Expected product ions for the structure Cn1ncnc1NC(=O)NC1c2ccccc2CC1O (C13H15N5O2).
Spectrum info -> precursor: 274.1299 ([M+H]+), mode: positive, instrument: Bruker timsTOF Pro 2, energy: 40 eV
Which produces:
91.055  262
99.068  656
105.070  315
115.055  60
125.045  682
133.064  999
CCS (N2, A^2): 157.6
